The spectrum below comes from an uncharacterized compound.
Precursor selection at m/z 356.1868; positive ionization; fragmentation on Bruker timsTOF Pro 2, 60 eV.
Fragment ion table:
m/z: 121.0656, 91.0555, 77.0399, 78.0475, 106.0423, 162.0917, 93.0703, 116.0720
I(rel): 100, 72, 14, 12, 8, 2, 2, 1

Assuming [M+H]+, what neutral mass results? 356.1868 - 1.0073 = 355.1795 Da.
Of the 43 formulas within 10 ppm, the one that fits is C21H25NO4 (+3.3 ppm, RDBE 10).
Sub-formulas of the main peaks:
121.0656 C8H9O+, loss of C13H17NO3
106.0423 C7H6O+, loss of C14H20NO3
91.0555 C7H7+, loss of C14H19NO4; benzyl/tropylium
78.0475 C6H6+, loss of C15H20NO4
77.0399 C6H5+, loss of C15H21NO4; phenyl
Substructure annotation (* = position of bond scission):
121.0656 *Cc1cccc(OC)c1
106.0423 *c1cccc(OC)c1
78.0475 *c1cccc(*)c1
77.0399 *c1cccc(*)c1
Identified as COc1cccc(COC(C)C(=O)N2CCOc3ccc(C)cc3C2)c1 (molecular formula C21H25NO4).
